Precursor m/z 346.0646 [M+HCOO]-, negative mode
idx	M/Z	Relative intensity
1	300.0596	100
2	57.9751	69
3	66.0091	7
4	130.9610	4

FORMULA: C10H15N5O2S2
NEUTRAL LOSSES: CH2O2 (formic acid from the adduct) to 300.0596
SMILES: NC(=O)C1CCN(C(=O)CSc2nnc(N)s2)CC1
INSTRUMENT: Orbitrap ID-X
COLLISION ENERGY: stepped or merged NCE 15/20/60
